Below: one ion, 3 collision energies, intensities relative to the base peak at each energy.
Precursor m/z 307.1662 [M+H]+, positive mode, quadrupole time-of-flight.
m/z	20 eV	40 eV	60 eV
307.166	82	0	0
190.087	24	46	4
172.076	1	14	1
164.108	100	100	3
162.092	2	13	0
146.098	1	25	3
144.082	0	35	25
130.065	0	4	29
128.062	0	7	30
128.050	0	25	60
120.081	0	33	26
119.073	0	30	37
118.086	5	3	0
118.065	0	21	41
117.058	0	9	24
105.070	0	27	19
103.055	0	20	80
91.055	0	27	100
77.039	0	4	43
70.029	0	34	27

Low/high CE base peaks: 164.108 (C10H14NO+) / 91.055 (C7H7+).
Question: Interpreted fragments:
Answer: 190.087 C11H12NO2+, 172.076 C11H10NO+, 164.108 C10H14NO+, 162.092 C10H12NO+, 146.098 C10H12N+, 144.082 C10H10N+, 130.065 C9H8N+, 128.062 C10H8+
Question: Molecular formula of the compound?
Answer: C16H22N2O4
Question: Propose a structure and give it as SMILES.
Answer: O=C(NCC1COCCO1)N1CCOC(c2ccccc2)C1
Question: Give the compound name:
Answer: N-[(1,4-dioxan-2-yl)methyl]-2-phenylmorpholine-4-carboxamide
